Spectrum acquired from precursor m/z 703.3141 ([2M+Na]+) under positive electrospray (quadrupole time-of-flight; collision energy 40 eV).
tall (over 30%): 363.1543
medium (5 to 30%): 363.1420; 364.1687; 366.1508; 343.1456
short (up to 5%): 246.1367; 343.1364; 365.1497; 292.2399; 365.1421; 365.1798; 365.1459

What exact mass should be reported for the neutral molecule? 340.1621. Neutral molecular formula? C17H25FN2O2S. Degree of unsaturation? 6.
